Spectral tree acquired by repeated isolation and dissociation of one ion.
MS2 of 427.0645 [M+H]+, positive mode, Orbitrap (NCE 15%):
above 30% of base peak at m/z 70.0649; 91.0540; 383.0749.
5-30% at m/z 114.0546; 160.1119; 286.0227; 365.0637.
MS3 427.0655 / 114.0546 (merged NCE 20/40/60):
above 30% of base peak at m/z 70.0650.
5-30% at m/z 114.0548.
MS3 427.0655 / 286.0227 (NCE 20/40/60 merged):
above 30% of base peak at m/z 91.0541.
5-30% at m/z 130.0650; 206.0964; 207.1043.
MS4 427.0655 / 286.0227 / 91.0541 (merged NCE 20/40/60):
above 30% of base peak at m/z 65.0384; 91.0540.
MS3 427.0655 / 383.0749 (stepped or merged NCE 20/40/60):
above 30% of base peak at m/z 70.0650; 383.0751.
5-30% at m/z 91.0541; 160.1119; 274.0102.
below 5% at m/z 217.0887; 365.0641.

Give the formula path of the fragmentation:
C21H20BrN2O3+, minus C16H12BrNO gives C5H8NO2+
C21H20BrN2O3+, minus CO2 gives C20H20BrN2O+
Question: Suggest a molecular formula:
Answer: C21H19BrN2O3
Question: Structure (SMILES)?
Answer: O=C(c1c[nH]c2ccc(Br)cc12)C1CCCN1C(=O)OCc1ccccc1
